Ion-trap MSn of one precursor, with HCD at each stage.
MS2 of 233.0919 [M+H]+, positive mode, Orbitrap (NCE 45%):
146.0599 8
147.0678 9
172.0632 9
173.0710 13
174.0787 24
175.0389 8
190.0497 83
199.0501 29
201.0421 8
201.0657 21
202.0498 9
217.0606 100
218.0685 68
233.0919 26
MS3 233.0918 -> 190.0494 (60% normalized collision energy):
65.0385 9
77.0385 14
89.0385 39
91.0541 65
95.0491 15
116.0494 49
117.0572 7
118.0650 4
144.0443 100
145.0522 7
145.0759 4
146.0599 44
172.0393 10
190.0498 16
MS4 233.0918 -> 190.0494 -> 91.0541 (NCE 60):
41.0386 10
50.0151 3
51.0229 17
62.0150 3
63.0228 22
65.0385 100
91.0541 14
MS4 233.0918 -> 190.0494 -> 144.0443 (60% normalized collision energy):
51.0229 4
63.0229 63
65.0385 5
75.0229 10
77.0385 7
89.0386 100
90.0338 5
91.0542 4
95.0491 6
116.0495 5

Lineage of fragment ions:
C12H13N2O3+ -(C2H5N)-> C10H8NO3+ -(C3HNO3)-> C7H7+
C12H13N2O3+ -(C2H5N)-> C10H8NO3+ -(CH2O2)-> C9H6NO+
1. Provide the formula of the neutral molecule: C12H12N2O3
2. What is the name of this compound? 4-methoxy-3-(1-methyl-1H-pyrazol-5-yl)benzoic acid
3. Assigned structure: COc1ccc(C(=O)O)cc1-c1ccnn1C
